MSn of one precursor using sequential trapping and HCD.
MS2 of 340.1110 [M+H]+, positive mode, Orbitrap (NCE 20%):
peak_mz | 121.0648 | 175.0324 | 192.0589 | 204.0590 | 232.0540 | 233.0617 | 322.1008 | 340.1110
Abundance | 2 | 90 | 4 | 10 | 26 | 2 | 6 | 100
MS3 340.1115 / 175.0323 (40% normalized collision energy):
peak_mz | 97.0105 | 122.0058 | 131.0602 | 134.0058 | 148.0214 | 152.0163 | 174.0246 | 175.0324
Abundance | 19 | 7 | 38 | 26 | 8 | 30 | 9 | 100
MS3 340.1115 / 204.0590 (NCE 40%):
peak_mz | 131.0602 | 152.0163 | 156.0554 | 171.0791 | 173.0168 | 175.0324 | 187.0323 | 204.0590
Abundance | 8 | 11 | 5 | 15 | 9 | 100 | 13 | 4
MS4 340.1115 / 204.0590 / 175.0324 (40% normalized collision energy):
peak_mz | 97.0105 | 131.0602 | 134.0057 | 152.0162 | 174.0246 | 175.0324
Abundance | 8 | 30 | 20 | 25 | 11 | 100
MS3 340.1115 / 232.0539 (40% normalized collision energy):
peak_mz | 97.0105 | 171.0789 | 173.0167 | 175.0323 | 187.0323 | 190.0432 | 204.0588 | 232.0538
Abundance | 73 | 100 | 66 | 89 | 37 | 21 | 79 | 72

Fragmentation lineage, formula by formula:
C18H18N3O2S+, minus C9H11NO2 gives C9H7N2S+
C18H18N3O2S+, minus C8H8O2 gives C10H10N3S+, minus CH3N gives C9H7N2S+
C18H18N3O2S+, minus C7H8O gives C11H10N3OS+
Q: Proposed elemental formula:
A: C18H17N3O2S
Q: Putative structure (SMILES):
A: Cc1ccccc1OCC(=O)NCc1nccnc1-c1ccsc1
